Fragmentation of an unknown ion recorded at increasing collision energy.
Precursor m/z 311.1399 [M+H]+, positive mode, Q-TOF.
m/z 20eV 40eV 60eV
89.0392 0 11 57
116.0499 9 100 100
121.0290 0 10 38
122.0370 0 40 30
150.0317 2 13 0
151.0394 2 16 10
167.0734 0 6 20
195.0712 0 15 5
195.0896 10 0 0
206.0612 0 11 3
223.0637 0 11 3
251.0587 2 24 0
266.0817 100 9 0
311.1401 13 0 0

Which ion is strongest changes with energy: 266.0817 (C16H12NO3+) at the low end, 116.0499 (C8H6N+) at the high end.
fragments: 266.0817 C16H12NO3+; 223.0637 C14H9NO2+; 206.0612 C14H8NO+; 151.0394 C8H7O3+; 122.0370 C7H6O2+; 121.0290 C7H5O2+; 116.0499 C8H6N+; 89.0392 C7H5+
formula: C18H18N2O3
smiles: COc1cccc(C(=O)N(C)C)c1OCc1ccccc1C#N
name: 2-[(2-cyanophenyl)methoxy]-3-methoxy-N,N-dimethylbenzamide
